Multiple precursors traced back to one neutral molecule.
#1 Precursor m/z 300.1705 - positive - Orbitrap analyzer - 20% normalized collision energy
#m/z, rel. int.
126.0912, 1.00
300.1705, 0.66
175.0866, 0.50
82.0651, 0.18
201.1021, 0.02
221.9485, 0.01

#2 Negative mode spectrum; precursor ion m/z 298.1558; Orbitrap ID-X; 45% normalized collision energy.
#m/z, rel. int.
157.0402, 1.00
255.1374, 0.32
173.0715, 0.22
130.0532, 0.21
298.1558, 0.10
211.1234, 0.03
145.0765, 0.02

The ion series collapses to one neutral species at 299.1632 from 300.1705 as [M+H]+, 299.1631 from 298.1558 as [M-H]-.
Molecular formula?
C17H21N3O2
Fragment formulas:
from the [M+H]+ precursor, 175.0866 C10H11N2O+; 126.0912 C7H12NO+; 82.0651 C5H8N+
Structure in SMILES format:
C1NCCC1CCC(=O)Nc1ccc(-c2cnc(C)o2)cc1
